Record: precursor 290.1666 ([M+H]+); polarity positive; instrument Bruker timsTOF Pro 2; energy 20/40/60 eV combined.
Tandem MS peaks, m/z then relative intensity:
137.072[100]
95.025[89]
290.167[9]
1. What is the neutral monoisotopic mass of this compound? 289.1590
2. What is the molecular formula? C16H20FN3O
3. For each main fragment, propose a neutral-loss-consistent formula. 137.072 C7H9N2O+, 95.025 C4H3N2O+
4. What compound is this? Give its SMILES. CCN(C(=O)c1ccn(C(C)C)n1)c1cccc(C)c1F
